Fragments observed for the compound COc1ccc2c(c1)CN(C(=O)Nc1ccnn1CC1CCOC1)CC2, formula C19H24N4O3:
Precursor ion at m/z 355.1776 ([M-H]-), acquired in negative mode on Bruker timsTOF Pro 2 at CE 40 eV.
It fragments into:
81.0336 241
82.0411 737
107.0128 127
136.0887 999
144.0452 265
145.0529 316
146.0610 399
147.0693 201
166.0990 327
174.0562 254
192.0781 196
355.1773 251
CCS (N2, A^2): 192.6
